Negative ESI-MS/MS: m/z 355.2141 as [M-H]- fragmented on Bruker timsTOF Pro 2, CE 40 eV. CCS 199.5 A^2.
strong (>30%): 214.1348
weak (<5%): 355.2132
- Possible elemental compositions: C12H30ClFN8O (-0.4 ppm), C20H28N4O2 (+0.4 ppm), C17H32ClF3N2 (+2.1 ppm), C13H33FN6S2 (+6.1 ppm), C16H34ClFN2O3 (-7.9 ppm); 33 CHNOPSFCl formulas within 10 ppm
- What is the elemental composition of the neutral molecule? C20H28N4O2
- Which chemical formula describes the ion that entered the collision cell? C20H27N4O2-
- Annotated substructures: amide, alcohol, tertiary amine, benzene ring, pyrrolidine, pyrazole
- Suggested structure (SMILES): CC(C)(C)c1cc(NC(=O)CN2CCCC2CO)n(-c2ccccc2)n1
